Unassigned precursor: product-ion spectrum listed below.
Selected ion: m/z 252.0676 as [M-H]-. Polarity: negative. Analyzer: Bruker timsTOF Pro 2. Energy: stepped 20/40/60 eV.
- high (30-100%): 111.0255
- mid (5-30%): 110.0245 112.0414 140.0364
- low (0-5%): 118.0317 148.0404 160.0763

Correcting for [M-H]-, the parent compound comes out at 252.0676 + 1.0073 = 253.0749 Da.
Accurate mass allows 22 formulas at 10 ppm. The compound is C12H12FNO4 (-0.6 ppm, 7 rings plus double bonds).
Top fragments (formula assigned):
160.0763 C10H10NO-, loss of C2HFO3
148.0404 C8H6NO2-, loss of C4H5FO2
111.0255 C6H4FO-, loss of C6H7NO3
110.0245 C5H4NO2-, loss of C7H7FO2
Each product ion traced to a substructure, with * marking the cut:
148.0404 *NC(=O)COc1ccccc1*
111.0255 *Oc1ccccc1F
110.0245 *C(=O)NC1(C(*)=O)CC1
Result: 1-[2-(2-fluorophenoxy)acetamido]cyclopropane-1-carboxylic acid | C12H12FNO4 | O=C(COc1ccccc1F)NC1(C(=O)O)CC1
